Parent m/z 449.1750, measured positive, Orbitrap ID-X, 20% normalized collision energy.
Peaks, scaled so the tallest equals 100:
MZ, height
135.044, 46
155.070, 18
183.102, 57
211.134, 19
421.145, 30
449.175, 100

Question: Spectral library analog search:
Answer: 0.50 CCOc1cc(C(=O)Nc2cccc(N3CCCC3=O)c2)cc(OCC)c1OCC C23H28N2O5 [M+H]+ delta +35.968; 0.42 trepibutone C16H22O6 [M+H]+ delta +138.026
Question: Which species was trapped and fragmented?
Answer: [M+H]+
Question: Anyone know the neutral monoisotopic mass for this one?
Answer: 448.1668
Question: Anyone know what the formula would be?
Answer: C22H28N2O6S
Question: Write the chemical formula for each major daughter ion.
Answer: 421.145 C20H25N2O6S+, 211.134 C12H19O3+, 183.102 C10H15O3+
Question: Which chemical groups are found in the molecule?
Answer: amide, aniline nitrogen, sulfonamide, benzene ring
Question: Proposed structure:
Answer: CCOc1cc(C(=O)Nc2ccc(N3CCCS3(=O)=O)cc2)cc(OCC)c1OCC
